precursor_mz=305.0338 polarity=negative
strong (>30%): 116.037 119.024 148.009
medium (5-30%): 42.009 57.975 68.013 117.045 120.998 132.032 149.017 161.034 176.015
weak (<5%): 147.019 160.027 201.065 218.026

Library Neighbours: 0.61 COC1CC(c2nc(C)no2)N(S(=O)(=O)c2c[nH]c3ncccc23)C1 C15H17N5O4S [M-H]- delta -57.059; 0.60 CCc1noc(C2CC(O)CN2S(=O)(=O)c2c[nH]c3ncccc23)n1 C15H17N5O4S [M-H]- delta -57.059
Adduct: [M-H]-
Formula: C12H10N4O4S
Class: Azoles / Tetrazoles
Groups: carboxylic acid, lactone, thioether, benzene ring
Smiles: O=C(O)c1ccc(-n2nnnc2SC2CCOC2=O)cc1
Instrument: Orbitrap ID-X
Collision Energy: NCE 30%
